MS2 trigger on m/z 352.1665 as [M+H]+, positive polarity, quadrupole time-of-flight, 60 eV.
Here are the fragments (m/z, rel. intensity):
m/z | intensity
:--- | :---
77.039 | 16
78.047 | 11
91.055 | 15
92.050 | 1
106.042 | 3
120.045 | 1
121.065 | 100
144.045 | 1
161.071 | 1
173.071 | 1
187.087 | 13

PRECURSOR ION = C20H22N3O3+
FRAGMENTS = 121.065 C8H9O+; 91.055 C7H7+; 77.039 C6H5+
DIAGNOSTIC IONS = 121.065 = methoxybenzyl, 91.055 = benzyl/tropylium, 77.039 = phenyl
FORMULA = C20H21N3O3
RDBE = 12
GROUPS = amide, methoxy, benzene ring, pyrimidine
SMILES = COc1ccc(CNC(=O)CCCc2nc3ccccc3c(=O)[nH]2)cc1
